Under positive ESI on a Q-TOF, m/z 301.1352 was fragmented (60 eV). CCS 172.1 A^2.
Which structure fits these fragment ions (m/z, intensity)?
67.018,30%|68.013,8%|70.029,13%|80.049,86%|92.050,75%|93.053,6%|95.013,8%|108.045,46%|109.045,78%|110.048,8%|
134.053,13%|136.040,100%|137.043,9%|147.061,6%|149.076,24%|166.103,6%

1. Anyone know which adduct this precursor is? [M+H]+
2. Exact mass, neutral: 300.1274
3. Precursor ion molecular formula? C17H18FN2O2+
4. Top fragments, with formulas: 136.040 C7H6NO2+, 109.045 C7H6F+, 80.049 C5H6N+
5. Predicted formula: C17H17FN2O2
6. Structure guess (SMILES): Cc1cc(=O)c(C(=O)N2Cc3cc(F)ccc3CC2C)c[nH]1
